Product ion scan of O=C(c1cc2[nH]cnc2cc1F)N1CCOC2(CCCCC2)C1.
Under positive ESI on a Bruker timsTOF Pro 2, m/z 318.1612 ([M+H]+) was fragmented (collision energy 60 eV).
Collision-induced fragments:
#m/z	RelativeIntensity	Ion
67.0551	4	C5H7+
81.0144	4
95.0864	7	C7H11+
108.0250	34
135.0358	93	C7H4FN2+
137.0513	7	C7H6FN2+
149.0514	9
163.0315	100	C8H4FN2O+
CCS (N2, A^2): 174.9
